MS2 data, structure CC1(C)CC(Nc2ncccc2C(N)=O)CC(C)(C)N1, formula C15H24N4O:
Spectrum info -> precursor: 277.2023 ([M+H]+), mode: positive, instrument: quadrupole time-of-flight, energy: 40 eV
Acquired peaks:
78.034 3
83.086 2
84.081 2
93.045 5
106.029 9
121.040 33
138.067 11
140.144 6
145.076 7
147.056 100
159.056 7
159.092 3
164.082 12
187.087 31
204.114 2
CCS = 163.5
